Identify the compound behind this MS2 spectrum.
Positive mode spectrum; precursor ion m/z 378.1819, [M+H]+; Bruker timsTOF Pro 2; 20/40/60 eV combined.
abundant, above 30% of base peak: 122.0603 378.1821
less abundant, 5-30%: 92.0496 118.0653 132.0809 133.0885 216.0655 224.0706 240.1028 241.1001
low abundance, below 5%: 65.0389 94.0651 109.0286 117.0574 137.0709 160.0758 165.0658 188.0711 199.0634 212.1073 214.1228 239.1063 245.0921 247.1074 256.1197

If [M+H]+ is correct, the neutral compound is 378.1819 - 1.0073 = 377.1746 Da.
Only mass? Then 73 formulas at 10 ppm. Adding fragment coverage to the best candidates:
C15H23N9OS 0.0 ppm, 99%
C22H23N3O3 +1.8 ppm, 100%
C12H24FN9O2S -3.0 ppm, 99%
C17H24ClN7O +4.1 ppm, 98%
Consensus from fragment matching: C22H23N3O3 (+1.8 ppm error, RDBE 13).
So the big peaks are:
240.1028 C15H14NO2+, loss of C7H10N2O
216.0655 C12H10NO3+, loss of C10H14N2
122.0603 C7H8NO+, loss of C15H16N2O2
118.0653 C8H8N+, loss of C14H16N2O3
92.0496 C6H6N+, loss of C16H18N2O3
Each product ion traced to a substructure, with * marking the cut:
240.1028 *C(=O)c1occc1CN1c2ccccc2CC1C
122.0603 *Cc1cnccc1OC
118.0653 *C1Cc2ccccc2N1*
92.0496 *Cc1cnccc1*
Confirmed: COc1ccncc1CNC(=O)c1occc1CN1c2ccccc2CC1C (C22H23N3O3).
